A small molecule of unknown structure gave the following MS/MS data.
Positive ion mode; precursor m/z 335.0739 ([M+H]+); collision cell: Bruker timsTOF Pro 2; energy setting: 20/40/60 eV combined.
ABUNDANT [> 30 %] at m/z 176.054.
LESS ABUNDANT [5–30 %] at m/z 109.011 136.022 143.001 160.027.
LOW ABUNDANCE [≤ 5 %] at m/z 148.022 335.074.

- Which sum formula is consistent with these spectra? C15H15ClN4OS
- Structure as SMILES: Cn1cc(Cl)c(C(=O)NC(C)(C)c2nc3ccccc3s2)n1
